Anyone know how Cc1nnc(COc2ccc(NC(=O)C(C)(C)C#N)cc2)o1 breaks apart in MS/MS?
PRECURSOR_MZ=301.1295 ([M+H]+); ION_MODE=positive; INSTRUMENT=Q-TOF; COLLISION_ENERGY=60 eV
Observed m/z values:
80.050;3.2  81.034;19.1  92.050;3.2  98.048;22.2  108.045;100.0  117.057;2.9  120.046;3.3  160.076;4.0
Ion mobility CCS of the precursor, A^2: 167.5
